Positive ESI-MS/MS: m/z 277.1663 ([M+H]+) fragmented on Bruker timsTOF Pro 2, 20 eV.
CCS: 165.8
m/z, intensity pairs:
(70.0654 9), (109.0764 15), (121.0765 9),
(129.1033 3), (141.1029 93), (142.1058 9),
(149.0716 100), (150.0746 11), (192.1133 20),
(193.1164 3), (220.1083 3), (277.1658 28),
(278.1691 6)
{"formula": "C14H20N4O2", "smiles": "C(C(=O)Nc1cccc(C)n1)N(C)CC(=O)NCC=C"}
